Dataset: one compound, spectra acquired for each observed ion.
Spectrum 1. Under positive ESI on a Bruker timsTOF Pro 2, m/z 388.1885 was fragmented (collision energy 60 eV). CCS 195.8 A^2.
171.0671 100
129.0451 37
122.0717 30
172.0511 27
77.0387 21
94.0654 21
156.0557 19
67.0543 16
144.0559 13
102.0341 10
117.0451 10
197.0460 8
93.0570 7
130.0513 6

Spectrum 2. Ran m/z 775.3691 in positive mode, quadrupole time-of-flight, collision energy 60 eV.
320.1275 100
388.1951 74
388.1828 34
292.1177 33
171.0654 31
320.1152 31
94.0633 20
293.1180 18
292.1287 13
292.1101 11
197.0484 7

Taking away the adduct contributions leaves 387.1812 from 388.1885 as [M+H]+; 387.1809 from 775.3691 as [2M+H]+.
Based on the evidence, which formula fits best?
C21H21N7O
Which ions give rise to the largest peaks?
from the [2M+H]+ precursor, 320.1275 C16H14N7O+, 292.1287 C15H14N7+, 171.0654 C9H7N4+
Molecular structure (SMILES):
c1cnc2cc(-c3noc(C4CCc5nnn(C6CCCC6)c5C4)n3)ccc2n1
Library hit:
6-[5-(1-cyclopentyl-4,5,6,7-tetrahydro-1H-1,2,3-benzotriazol-6-yl)-1,2,4-oxadiazol-3-yl]quinoxaline
